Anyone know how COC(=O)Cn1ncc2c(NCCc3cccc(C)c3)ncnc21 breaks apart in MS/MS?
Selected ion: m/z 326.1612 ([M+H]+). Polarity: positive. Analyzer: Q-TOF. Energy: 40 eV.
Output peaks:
**ABUNDANT, above 30% of base peak** 91.055 [C7H7+], 119.086 [C9H11+]
**LESS ABUNDANT, 5-30%** 103.055 [C8H7+], 117.071 [C9H9+], 208.084 [C8H10N5O2+], 220.084 [C9H10N5O2+]
**LOW ABUNDANCE, below 5%** 104.063 [C8H8+], 148.062 [C6H6N5+]
Ion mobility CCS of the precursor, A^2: 175.1
